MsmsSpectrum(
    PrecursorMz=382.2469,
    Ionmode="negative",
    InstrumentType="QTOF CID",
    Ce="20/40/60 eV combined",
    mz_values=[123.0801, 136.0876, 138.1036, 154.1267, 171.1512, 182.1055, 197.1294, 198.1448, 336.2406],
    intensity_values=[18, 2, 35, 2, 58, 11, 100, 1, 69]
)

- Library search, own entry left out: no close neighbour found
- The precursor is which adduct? [M+HCOO]-
- Neutral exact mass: 337.2478
- Which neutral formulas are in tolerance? C16H36ClN3O2 (-2.7 ppm), C17H31N5O2 (+2.7 ppm), C12H32ClN9 (+5.3 ppm), C15H30F3N5 (+10.0 ppm); 10 CHNOPSFCl formulas within 10 ppm
- Give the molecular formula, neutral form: C17H31N5O2
- Which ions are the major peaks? 336.2406 C17H30N5O2-, 197.1294 C10H17N2O2-, 171.1512 C9H19N2O-
- Which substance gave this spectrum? N-(2,2-dimethylpropyl)-2-methyl-2-{[(1-methyl-3-propyl-1H-pyrazol-5-yl)carbamoyl]amino}propanamide
- Report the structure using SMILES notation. CCCc1cc(NC(=O)NC(C)(C)C(=O)NCC(C)(C)C)n(C)n1
